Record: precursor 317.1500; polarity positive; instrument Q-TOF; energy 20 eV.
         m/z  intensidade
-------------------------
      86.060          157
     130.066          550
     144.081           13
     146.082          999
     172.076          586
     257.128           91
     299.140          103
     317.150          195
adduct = [M+H]+
formula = C17H20N2O4
precursor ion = C17H21N2O4+
fragments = 299.140 C17H19N2O3+; 257.128 C15H17N2O2+; 172.076 C11H10NO+; 146.082 C6H12NO3+; 130.066 C9H8N+; 86.060 C4H8NO+
smiles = O=C(O)CC1COCCN1C(=O)CCc1ccc2[nH]ccc2c1
